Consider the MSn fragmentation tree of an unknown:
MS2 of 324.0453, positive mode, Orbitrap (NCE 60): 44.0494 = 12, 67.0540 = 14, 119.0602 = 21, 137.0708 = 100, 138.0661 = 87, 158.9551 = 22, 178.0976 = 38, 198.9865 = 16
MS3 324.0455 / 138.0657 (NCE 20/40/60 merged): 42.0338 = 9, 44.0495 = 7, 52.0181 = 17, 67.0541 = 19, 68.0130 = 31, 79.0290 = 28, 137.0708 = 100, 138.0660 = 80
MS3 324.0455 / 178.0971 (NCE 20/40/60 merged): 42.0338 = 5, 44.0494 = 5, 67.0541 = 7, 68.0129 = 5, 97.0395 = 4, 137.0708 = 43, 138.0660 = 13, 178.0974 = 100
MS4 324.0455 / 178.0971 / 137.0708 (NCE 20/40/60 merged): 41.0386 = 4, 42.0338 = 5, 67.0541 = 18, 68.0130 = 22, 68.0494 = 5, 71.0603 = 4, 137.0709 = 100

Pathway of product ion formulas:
C12H15BrN5O+, minus C6H7BrN2 gives C6H8N3O+
C12H15BrN5O+, minus C3H3BrN2 gives C9H12N3O+, minus C2H3N gives C7H9N2O+
ADDUCT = [M+H]+
FORMULA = C12H14BrN5O
SMILES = COc1cc(N2CC(Cn3cc(Br)cn3)C2)ncn1
